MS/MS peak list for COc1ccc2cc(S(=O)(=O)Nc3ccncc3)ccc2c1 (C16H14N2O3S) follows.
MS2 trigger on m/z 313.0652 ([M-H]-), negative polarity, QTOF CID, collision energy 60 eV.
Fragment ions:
mz: [91.0307, 92.0384, 93.0469, 142.0427, 158.0373, 167.0503, 204.0693, 205.0762, 206.0606, 207.0705, 232.0643, 233.0730]
intensity: [3, 23, 34, 56, 24, 14, 34, 33, 17, 20, 100, 83]
ann: ["C5H3N2-", "C5H4N2-", "C5H5N2-", "C10H6O-", null, null, null, null, null, null, null, null]
Ion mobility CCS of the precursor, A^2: 175.4
